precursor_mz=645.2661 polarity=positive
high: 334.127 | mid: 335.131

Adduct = [2M+Na]+
Neutral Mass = 311.1382
Formula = C16H17N5O2
Instrument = Bruker timsTOF Pro 2
Collision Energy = 20 eV
Ccs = 245.7
